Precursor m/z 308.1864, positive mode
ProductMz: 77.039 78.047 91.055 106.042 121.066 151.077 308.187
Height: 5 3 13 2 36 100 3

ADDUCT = [M+H]+
NEUTRAL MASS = 307.1784
FORMULA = C17H25NO4
FRAGMENTS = 151.077 C9H11O2+; 121.066 C8H9O+; 91.055 C7H7+
GROUPS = amide, methoxy, benzene ring
SMILES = COc1ccc(CN(C)C(=O)C2CCCOC2C)c(OC)c1
NAME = N-[(2,4-dimethoxyphenyl)methyl]-N,2-dimethyloxane-3-carboxamide
INSTRUMENT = Bruker timsTOF Pro 2
COLLISION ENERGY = 20/40/60 eV combined
CCS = 170.7
